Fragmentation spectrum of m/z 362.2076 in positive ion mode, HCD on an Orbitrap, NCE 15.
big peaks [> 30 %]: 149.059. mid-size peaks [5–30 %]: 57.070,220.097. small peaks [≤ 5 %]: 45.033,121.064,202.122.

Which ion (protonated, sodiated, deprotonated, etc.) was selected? [M+H]+. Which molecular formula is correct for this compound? C19H27N3O4. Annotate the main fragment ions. 149.059 C9H9O2+; 121.064 C8H9O+; 57.070 C4H9+. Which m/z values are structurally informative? 57.070 = butyl cation. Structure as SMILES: CCOc1ccccc1C(=O)N(C)Cc1nc(C(C)OCC(C)C)no1.
